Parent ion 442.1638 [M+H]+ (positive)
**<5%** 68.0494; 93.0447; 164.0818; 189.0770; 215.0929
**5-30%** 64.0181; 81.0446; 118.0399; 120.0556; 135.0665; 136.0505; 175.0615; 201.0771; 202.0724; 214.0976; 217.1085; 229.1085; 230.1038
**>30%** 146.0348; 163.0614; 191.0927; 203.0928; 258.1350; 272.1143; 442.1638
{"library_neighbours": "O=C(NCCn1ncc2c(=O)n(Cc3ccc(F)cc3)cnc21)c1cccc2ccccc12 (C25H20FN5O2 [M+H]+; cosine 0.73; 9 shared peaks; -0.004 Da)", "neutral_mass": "441.1568", "candidate_formulas": "C22H24ClN5O3 (-0.6 ppm), C15H29ClF4N3O3P (-1.3 ppm), C12H30ClF2N7O2S2 (+1.4 ppm); 102 CHNOPSFCl formulas within 5 ppm", "formula": "C22H24ClN5O3", "fragments": "272.1143 C13H14N5O2+, 258.1350 C13H16N5O+, 191.0927 C9H11N4O+", "smiles": "c1c(Cl)ccc(OCC(=O)N2CCN(c3nc4ccncc4n(CC)c3=O)CC2)c1C", "name": "2-{4-[2-(4-CHLORO-2-METHYLPHENOXY)ACETYL]PIPERAZIN-1-YL}-4-ETHYL-3H,4H-PYRIDO[3,4-B]PYRAZIN-3-ONE", "instrument": "Orbitrap ID-X, MSn scans merged into one pseudo-MS2", "collision_energy": "stepped or merged NCE 20/40/45/60"}
